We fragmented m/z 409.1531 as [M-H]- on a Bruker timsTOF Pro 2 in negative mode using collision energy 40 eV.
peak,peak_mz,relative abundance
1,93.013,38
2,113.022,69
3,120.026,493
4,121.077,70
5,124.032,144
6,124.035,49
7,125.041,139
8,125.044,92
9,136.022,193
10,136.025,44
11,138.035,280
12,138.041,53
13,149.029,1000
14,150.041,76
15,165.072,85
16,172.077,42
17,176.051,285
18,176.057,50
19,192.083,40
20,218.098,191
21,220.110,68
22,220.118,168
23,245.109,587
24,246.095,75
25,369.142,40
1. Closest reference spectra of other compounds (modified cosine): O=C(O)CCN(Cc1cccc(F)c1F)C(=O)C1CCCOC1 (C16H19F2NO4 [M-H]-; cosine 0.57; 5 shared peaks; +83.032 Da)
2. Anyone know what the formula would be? C21H22F4N2O2
3. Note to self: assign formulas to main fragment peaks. 246.095 C14H13FNO2-; 218.098 C13H13FNO-; 192.083 C11H11FNO-; 172.077 C11H10NO-; 165.072 C10H10FO-; 149.029 C8H4FNO-; 121.077 C7H9N2-; 120.026 C7H3FN-
4. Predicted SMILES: CC(C)(CCC(=O)NCc1ccc(F)cc1F)C(=O)NCc1ccc(F)cc1F
